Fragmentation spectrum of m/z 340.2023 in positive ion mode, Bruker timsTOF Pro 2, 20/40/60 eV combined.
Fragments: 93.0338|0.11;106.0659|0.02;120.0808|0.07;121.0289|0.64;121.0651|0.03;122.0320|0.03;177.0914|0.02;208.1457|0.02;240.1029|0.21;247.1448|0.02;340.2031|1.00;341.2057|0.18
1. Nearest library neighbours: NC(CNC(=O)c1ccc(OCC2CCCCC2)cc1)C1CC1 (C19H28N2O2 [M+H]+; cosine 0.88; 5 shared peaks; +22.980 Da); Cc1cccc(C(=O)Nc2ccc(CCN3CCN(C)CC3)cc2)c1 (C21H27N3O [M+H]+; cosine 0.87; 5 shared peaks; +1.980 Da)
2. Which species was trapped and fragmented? [M+H]+
3. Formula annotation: C20H25N3O2
4. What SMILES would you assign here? CN1CCN(CCc2ccc(NC(=O)c3cccc(O)c3)cc2)CC1
